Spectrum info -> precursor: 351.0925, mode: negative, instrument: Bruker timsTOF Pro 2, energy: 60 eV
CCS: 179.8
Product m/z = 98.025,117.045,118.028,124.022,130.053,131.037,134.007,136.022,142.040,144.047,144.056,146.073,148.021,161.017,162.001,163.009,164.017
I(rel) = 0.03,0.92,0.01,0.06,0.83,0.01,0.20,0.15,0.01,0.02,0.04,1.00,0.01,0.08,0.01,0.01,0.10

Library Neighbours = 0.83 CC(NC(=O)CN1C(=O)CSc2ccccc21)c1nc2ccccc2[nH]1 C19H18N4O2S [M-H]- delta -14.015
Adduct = [M-H]-
Formula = C18H16N4O2S
Fragments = 164.017 C8H6NOS-; 161.017 C8H5N2S-; 146.073 C8H8N3-; 136.022 C7H6NS-; 134.007 C7H4NS-; 130.053 C8H6N2-; 124.022 C6H6NS-; 117.045 C7H5N2-
Smiles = C(NC(=O)CN1C(=O)CSc2ccccc21)c1nc2ccccc2[nH]1
